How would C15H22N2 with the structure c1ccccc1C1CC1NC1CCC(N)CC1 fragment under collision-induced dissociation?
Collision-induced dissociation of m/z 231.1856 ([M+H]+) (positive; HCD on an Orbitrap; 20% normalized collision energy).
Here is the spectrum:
- +++ [>30%]: 98.096
- ++ [5-30%]: 81.070	117.070
- + [<5%]: 214.160
